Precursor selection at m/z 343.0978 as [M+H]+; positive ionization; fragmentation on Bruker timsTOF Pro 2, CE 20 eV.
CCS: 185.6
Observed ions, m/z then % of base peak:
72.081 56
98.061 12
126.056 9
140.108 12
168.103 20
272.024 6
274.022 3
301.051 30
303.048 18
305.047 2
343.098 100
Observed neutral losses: C3H6 (propene) to 301.051
Candidate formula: C16H20Cl2N2O2
Best-matching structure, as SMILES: Cc1c(Cl)cc(NC(=O)C2CCC(=O)N(C(C)C)C2)cc1Cl
